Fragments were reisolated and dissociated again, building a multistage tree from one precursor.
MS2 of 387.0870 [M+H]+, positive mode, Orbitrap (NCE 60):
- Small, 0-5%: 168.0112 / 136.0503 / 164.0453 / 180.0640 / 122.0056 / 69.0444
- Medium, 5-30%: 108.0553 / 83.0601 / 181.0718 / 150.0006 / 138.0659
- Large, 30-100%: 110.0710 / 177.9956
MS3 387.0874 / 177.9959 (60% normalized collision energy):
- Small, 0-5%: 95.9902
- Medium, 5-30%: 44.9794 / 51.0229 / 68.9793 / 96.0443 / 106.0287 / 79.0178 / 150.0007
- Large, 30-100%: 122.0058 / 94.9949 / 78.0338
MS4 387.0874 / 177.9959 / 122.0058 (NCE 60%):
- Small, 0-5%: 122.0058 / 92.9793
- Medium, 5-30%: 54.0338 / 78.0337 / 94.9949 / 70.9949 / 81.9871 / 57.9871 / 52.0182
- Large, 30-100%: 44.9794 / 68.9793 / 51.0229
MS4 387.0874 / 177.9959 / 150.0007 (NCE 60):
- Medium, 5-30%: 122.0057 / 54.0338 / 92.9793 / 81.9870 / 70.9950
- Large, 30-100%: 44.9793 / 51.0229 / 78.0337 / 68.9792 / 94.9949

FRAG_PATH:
C16H15N6O4S+, minus C8H11N5O2 gives C8H4NO2S+, minus C2O2 gives C6H4NS+
C16H15N6O4S+, minus C8H11N5O2 gives C8H4NO2S+, minus CO gives C7H4NOS+
Q: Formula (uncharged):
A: C16H14N6O4S
Q: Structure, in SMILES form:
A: C1(CNC(=O)c2cc3cc[nH]c(=O)c3s2)(c2nccn2C)NC(=O)NC1=O
